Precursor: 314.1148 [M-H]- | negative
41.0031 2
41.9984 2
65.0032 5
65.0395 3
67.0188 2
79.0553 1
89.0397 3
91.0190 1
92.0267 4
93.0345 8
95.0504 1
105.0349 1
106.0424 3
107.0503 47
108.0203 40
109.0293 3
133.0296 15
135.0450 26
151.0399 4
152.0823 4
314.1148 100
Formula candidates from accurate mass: C16H17N3O4 (+0.5 ppm), C14H19F2N3OS (+1.2 ppm), C11H20F3N3O2S (-2.4 ppm), C13H21ClF3NO2 (+2.5 ppm), C12H21F3NO3P (+3.1 ppm); 22 CHNOPSFCl formulas within 5 ppm
What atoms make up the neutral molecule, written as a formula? C16H17N3O4
Structure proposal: O=C(Cc1ccc2c(c1)OCO2)Nc1cnn(C2CCOC2)c1
Which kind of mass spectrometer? Orbitrap ID-X, MSn scans merged into one pseudo-MS2
Which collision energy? NCE 20/30/40/60 merged
